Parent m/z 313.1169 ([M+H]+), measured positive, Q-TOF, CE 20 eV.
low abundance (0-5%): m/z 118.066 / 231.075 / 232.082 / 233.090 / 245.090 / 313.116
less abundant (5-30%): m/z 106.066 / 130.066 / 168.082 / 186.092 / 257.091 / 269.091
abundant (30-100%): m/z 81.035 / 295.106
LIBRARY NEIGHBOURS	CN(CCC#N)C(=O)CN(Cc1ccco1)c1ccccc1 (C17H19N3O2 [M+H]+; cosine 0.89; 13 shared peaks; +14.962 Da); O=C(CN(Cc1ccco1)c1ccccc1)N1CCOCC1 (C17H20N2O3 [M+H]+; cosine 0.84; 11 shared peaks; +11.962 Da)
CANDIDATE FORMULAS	C10H13FN8O3 (+0.5 ppm), C15H15F3N2O2 (+3.4 ppm), C12H22ClFN2O2S (+6.9 ppm); 53 CHNOPSFCl formulas within 10 ppm
FORMULA	C15H15F3N2O2
SMILES	O=C(CN(Cc1ccco1)c1ccccc1)NCC(F)(F)F
